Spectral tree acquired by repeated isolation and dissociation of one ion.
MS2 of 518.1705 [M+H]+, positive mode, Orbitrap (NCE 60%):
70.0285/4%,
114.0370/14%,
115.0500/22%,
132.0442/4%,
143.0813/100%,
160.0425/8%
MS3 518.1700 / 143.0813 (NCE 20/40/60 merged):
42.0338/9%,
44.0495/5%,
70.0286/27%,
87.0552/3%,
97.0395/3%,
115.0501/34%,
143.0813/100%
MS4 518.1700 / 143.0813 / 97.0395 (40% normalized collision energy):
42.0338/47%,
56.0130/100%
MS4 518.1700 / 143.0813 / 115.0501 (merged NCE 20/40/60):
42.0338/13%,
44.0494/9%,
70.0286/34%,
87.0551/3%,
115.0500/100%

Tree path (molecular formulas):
C23H28N5O7S+, minus C17H17N3O5S gives C6H11N2O2+, minus C2H6O gives C4H5N2O+
C23H28N5O7S+, minus C17H17N3O5S gives C6H11N2O2+, minus C2H4 gives C4H7N2O2+
State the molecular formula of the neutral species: C23H27N5O7S. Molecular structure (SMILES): C1CN(CC)C(=O)C(=O)N1C(=O)NC(C(=O)NC1C(=O)N2C1SC(C)(C)C2C(=O)O)c1ccccc1. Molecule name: piperacillin.
